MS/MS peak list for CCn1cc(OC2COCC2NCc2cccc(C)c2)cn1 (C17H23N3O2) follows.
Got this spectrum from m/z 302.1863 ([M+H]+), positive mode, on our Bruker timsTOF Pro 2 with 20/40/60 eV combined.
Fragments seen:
mass/charge int Ion
77.039 13 C6H5+
79.055 11 C6H7+
103.055 9 C8H7+
105.070 100 C8H9+
125.071 3 C6H9N2O+
217.134 4
302.187 21 C17H24N3O2+
